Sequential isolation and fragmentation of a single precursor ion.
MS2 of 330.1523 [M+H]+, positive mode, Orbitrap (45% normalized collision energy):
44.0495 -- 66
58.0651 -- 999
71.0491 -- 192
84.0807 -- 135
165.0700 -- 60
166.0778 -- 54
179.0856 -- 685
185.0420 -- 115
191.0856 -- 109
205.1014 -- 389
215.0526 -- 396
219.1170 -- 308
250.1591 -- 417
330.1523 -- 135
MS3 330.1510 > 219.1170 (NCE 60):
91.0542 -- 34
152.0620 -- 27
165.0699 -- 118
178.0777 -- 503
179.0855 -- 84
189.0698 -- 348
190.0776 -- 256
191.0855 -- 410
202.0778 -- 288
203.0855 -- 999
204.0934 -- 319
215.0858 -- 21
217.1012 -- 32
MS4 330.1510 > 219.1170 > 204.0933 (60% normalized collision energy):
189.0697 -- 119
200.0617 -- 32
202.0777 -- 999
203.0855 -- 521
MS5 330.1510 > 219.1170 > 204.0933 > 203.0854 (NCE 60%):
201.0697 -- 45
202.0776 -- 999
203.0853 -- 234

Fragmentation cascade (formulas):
C19H24NO2S+ -(C2H9NO2S)-> C17H15+ -(CH3)-> C16H12+ -(H)-> C16H11+
FORMULA	C19H23NO2S
SMILES	C1(CCCN(C)C)c2ccccc2-c2ccccc2CS1(=O)=O
